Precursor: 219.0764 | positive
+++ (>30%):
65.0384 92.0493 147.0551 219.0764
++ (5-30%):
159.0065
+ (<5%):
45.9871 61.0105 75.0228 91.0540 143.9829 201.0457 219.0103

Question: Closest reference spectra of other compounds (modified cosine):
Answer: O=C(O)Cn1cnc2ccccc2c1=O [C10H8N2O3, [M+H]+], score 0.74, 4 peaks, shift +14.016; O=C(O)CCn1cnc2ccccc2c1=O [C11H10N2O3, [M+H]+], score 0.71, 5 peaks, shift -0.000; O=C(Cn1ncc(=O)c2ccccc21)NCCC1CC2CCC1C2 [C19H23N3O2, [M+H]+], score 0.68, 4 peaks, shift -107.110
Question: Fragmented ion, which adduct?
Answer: [M+H]+
Question: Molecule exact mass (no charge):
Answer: 218.0691
Question: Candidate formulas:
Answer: C11H10N2O3 (-0.1 ppm), C9H12F2N2S (+0.9 ppm), C8H14ClF3O (+2.7 ppm), C6H13F3N2OS (-4.3 ppm); 6 CHNOPSFCl formulas within 5 ppm
Question: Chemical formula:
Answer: C11H10N2O3
Question: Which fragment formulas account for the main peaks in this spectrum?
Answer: 147.0551 C8H7N2O+
Question: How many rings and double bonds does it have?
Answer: 8
Question: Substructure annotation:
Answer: carboxylic acid, benzene ring
Question: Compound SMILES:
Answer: O=C(O)CCn1ncc(=O)c2ccccc21
Question: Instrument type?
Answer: Orbitrap ID-X, MSn scans merged into one pseudo-MS2
Question: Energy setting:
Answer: merged NCE 15/20/30/40/60
